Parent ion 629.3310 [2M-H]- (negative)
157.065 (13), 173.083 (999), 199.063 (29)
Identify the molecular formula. C16H21N5O2. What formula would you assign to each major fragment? 173.083 C9H9N4-. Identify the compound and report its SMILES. O=C(NCc1nc(-c2ccccc2)n[nH]1)NC1CCC(O)CC1. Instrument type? Bruker timsTOF Pro 2. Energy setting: 60 eV. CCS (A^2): 251.9.
